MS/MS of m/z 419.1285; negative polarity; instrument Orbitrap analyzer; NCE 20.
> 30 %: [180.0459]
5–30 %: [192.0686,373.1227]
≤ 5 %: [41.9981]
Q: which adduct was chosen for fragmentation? [M+HCOO]-
Exact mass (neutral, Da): 374.1303
Composition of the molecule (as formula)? C17H16F2N6O2
Peak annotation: 373.1227 C17H15F2N6O2-; 192.0686 C8H7FN5-
Connectivity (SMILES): Cc1nnnn1-c1cc(NC(=O)NCC(O)c2ccc(F)cc2)ccc1F
